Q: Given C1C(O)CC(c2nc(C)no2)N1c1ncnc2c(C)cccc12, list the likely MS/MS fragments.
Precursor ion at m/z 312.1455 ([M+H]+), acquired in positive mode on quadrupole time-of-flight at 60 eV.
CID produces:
{"Mz": [116.051, 130.066, 143.061, 157.071, 158.083, 172.088, 184.088, 185.086],
 "rel_int": [13, 18, 68, 17, 13, 30, 100, 21],
 "ann": ["", "", "C9H7N2+", "", "", "C10H10N3+", "C11H10N3+", ""]}
Ion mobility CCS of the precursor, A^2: 173.5
